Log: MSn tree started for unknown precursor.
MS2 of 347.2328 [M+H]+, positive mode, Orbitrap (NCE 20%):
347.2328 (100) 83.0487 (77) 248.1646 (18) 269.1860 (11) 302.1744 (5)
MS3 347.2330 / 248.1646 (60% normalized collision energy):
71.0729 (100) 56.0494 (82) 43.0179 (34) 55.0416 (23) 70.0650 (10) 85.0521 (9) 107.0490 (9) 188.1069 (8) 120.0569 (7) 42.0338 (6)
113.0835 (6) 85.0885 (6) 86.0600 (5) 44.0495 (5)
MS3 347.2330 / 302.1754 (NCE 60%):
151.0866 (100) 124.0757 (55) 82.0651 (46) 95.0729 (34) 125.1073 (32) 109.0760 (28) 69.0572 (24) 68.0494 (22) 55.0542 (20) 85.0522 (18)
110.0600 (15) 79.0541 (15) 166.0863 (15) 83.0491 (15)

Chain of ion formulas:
C20H31N2O3+, minus C5H9NO gives C15H22NO2+
C20H31N2O3+, minus C2H7N gives C18H24NO3+
1. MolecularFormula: C20H30N2O3
2. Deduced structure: CCN1CCN(C(=O)COc2cccc(C(C)C)c2)CC12CCOC2
